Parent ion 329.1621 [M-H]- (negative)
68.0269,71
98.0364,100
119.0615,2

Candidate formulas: C9H24ClFN8O2 (-0.3 ppm), C17H22N4O3 (+0.6 ppm), C12H25F3N4OS (-2.2 ppm), C14H28F2O4S (+5.3 ppm), C13H28ClFN2O4 (-8.4 ppm); 40 CHNOPSFCl formulas within 10 ppm
Molecular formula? C17H22N4O3
Can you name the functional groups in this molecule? amide; alcohol; methoxy; benzene ring
SMILES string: COc1ccc(C(=O)NC2CCCCC2n2cc(CO)nn2)cc1
MS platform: Bruker timsTOF Pro 2
CE: 60 eV
CCS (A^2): 184.9
